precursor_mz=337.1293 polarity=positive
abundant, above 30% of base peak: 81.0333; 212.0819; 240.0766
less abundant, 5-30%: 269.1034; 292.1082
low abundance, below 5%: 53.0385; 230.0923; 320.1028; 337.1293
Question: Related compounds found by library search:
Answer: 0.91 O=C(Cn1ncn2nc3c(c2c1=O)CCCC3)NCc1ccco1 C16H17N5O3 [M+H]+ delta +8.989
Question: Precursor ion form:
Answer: [M+H]+
Question: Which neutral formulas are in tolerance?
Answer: C18H16N4O3 (-0.6 ppm), C17H24Cl2F2 (-0.9 ppm), C9H22ClFN4O6 (+2.5 ppm), C11H22ClN6O2P (-3.0 ppm), C13H24F4OS2 (+4.6 ppm); 34 CHNOPSFCl formulas within 5 ppm
Question: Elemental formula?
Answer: C18H16N4O3
Question: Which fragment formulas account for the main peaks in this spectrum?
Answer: 240.0766 C13H10N3O2+; 212.0819 C12H10N3O+; 81.0333 C5H5O+
Question: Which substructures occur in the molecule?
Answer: amide, benzene ring, indole, furan
Question: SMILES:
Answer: C(C(=O)NCc1ccco1)n1c(-c2nnc(C)o2)cc2ccccc21
Question: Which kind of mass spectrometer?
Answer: Orbitrap ID-X
Question: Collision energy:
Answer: NCE 20
